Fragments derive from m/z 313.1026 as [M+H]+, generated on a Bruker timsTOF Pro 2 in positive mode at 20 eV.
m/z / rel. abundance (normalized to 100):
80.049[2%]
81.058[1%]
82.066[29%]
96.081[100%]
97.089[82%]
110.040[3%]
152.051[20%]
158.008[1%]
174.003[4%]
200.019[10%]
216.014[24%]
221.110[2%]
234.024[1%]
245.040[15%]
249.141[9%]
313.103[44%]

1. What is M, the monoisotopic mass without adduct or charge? 312.0944
2. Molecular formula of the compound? C14H17FN2O3S
3. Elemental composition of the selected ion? C14H18FN2O3S+
4. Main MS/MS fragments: 245.040 C9H10FN2O3S+; 216.014 C8H7FNO3S+; 200.019 C8H7FNO2S+; 174.003 C6H5FNO2S+; 152.051 C8H7FNO+; 97.089 C6H11N+; 96.081 C6H10N+; 82.066 C5H8N+
5. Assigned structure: CC(=O)Nc1cc(S(=O)(=O)N2CCCC3CC32)ccc1F
